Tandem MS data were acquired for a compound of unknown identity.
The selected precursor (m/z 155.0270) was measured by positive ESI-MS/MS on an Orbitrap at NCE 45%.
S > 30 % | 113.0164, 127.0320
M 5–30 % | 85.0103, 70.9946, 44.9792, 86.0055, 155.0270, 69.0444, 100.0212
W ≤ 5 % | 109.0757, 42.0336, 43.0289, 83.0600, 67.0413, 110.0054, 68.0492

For [M+H-H2O]+ the neutral molecule weighs 155.0270 + 17.0033 = 172.0303.
Tolerance 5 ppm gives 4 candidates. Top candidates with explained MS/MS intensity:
C5H10ClFO3 +0.2 ppm, 57%
C4H10FO4P +1.2 ppm, 0%
C6H8N2O2S -2.1 ppm, 99%
C6H8N2O2S explains m/z 86.0055 as C3H4NS+, a fragment for which C5H10ClFO3 has no subformula.
Preferred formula C6H8N2O2S -- -2.1 ppm, RDBE 4, strongest fragment support.
Peak-by-peak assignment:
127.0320 C5H7N2S+, loss of carbon monoxide (CO)
113.0164 C4H5N2S+, loss of C2H2O
100.0212 C4H6NS+, loss of C2HNO
86.0055 C3H4NS+, loss of C3H3NO
Substructure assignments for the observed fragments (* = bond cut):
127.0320 *CCc1csc(N)n1
113.0164 *Cc1csc(N)n1
100.0212 *Cc1csc(*)n1
86.0055 *c1csc(*)n1
Spectrum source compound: Nc1nc(CCC(=O)O)cs1, C6H8N2O2S.
